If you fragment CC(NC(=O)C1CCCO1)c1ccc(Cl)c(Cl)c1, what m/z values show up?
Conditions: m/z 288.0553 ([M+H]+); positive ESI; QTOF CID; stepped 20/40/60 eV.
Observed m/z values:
71.050 8
75.024 5
101.039 22
102.047 33
116.071 11
137.016 36
138.023 11
172.993 100
